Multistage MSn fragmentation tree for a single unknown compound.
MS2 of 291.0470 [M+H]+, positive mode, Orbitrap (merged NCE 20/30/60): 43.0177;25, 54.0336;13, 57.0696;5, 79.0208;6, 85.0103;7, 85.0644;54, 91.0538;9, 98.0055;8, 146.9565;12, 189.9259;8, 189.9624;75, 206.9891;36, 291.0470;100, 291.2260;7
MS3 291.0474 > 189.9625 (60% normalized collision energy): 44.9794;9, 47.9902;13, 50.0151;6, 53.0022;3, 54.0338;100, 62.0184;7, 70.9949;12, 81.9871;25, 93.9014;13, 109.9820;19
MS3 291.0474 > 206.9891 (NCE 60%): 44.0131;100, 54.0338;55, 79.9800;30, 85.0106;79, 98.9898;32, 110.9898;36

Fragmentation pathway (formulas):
C10H15N2O4S2+ -(C5H11NO)-> C5H4NO3S2+
C10H15N2O4S2+ -(C5H8O)-> C5H7N2O3S2+
FORMULA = C10H14N2O4S2
SMILES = CC1(NC(=O)c2csc(S(N)(=O)=O)c2)CCOC1
